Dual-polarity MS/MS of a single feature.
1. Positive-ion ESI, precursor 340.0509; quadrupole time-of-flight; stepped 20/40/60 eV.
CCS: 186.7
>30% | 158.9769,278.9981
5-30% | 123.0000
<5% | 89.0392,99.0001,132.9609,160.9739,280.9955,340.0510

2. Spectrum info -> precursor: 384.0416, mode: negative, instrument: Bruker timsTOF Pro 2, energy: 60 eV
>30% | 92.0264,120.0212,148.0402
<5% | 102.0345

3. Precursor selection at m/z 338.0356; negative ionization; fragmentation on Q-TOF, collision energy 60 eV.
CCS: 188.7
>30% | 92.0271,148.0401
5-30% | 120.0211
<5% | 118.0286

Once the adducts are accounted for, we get 339.0436 from 340.0509 as [M+H]+, 339.0434 from 384.0416 as [M+HCOO]-, 339.0429 from 338.0356 as [M-H]-.
What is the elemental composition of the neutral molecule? C16H15Cl2NO3
Interpreted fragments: from the [M+H]+ precursor, 278.9981 C14H9Cl2O2+; 158.9769 C7H5Cl2+; 123.0000 C7H4Cl+
Assigned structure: O=C(NCCO)c1ccc(OCc2ccc(Cl)c(Cl)c2)cc1
